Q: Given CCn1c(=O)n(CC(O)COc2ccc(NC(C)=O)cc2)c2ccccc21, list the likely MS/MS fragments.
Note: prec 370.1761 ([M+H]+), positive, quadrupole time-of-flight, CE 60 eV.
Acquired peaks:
mz <- c(92.050, 94.066, 103.055, 119.062, 120.082, 130.066, 134.048, 135.056, 145.077, 147.057, 147.092, 148.077, 161.071, 163.087, 173.072, 175.087)
RelativeIntensity <- c(10, 6, 9, 100, 26, 15, 8, 11, 7, 51, 10, 10, 5, 5, 10, 64)
assignment <- c("C6H6N+", "C6H8N+", "C8H7+", "C7H7N2+", "C8H10N+", "C9H8N+", "C7H6N2O+", "C7H7N2O+", "C9H9N2+", "C8H7N2O+", "C9H11N2+", "C9H10NO+", "C9H9N2O+", "C9H11N2O+", "C10H9N2O+", "C10H11N2O+")
